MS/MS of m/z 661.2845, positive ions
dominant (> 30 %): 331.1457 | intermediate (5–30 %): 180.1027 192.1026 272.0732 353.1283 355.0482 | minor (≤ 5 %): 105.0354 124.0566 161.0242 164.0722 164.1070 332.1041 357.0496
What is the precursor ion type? [2M+H]+
Exact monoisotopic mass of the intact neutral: 330.1380
Which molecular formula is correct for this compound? C18H19FN2O3
Structure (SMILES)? CCN(C)C(=O)c1cccc(OCC(=O)Nc2cccc(F)c2)c1
Instrument: Bruker timsTOF Pro 2
Collision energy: stepped 20/40/60 eV
Collision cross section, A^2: 237.9
